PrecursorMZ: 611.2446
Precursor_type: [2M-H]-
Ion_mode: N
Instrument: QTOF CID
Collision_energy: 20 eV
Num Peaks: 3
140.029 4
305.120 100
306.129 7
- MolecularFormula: C13H18N6OS
- Which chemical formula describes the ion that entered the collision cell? C26H35N12O2S2-
- Which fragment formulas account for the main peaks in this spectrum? 305.120 C13H17N6OS-, 140.029 C5H6N3S-
- Propose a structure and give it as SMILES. Cc1c(C(C)NC(=O)Nc2nnc(C3CC3)s2)cnn1C
